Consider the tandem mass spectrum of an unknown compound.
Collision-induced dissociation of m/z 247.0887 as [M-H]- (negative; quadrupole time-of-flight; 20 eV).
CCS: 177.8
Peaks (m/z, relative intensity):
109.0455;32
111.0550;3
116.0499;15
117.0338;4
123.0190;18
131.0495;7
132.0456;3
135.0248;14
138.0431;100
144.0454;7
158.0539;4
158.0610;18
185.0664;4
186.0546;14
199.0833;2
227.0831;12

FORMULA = C13H13FN2O2
SMILES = Cc1noc(C)c1NC(=O)Cc1ccccc1F
